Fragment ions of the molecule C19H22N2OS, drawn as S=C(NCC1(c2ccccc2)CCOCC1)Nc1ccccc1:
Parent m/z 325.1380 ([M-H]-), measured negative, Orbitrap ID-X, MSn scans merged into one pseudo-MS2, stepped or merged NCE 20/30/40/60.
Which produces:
S (>30%): 92.0503
M (5-30%): 232.0799,325.1373,57.9756
W (<5%): 202.0696,65.0396
